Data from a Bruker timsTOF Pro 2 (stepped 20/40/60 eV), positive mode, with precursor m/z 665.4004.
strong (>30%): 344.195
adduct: [2M+Na]+
formula: C17H27N3O3
fragments: 344.195 C17H27N3NaO3+
